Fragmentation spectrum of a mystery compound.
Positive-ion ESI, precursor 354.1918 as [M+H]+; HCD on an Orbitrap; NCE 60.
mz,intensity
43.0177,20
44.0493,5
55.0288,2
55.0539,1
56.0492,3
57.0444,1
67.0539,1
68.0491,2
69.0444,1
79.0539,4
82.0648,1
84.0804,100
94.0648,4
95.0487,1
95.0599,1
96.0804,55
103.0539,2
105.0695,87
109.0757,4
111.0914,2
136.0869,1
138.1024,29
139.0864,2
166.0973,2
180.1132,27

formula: C19H23N5O2
rdbe: 11
smiles: Cc1ccc(Cc2noc(CN3CCCCC3c3nc(C)no3)n2)cc1
name: 3-methyl-5-(1-{[3-(4-methylbenzyl)-1,2,4-oxadiazol-5-yl]methyl}-2-piperidyl)-1,2,4-oxadiazole
